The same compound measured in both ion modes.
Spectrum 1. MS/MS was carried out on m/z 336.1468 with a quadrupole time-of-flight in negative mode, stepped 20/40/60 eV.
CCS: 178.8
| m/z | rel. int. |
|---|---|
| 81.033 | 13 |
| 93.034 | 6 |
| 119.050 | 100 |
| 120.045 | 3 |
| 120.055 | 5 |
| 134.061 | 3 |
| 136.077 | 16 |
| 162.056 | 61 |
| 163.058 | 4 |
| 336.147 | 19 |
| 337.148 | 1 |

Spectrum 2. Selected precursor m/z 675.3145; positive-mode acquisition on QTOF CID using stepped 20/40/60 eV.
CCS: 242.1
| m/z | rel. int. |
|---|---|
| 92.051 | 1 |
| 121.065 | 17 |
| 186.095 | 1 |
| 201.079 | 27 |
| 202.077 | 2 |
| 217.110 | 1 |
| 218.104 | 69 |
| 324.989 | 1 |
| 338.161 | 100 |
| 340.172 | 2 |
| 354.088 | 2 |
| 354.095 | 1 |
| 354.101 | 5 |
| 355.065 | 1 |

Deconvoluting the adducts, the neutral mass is 337.1541 from 336.1468 as [M-H]-; 337.1536 from 675.3145 as [2M+H]+.
Assigned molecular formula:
C18H19N5O2
Which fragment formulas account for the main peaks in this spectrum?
from the [M-H]- precursor, 162.056 C9H8NO2-; 136.077 C8H10NO-; 120.045 C7H6NO-; 119.050 C8H7O-; 93.034 C6H5O-
Annotation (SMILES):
CC(NC(=O)Nc1cnn(Cc2ccccn2)c1)c1cccc(O)c1
